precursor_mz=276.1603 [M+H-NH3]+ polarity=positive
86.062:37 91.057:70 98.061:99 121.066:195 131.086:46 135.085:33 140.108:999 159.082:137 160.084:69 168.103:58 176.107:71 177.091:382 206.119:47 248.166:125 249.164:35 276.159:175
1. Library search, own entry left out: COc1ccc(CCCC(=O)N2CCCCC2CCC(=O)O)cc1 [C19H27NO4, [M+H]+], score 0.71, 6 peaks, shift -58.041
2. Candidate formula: C16H24N2O3
3. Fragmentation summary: 177.091 C11H13O2+, 140.108 C8H14NO+, 121.066 C8H9O+
4. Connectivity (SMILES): Cc1ccccc1OCCCC(=O)NCC(C)(C)C(N)=O
5. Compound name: N-(2-carbamoyl-2,2-dimethylethyl)-4-(2-methylphenoxy)butanamide
6. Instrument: Bruker timsTOF Pro 2
7. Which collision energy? 20/40/60 eV combined
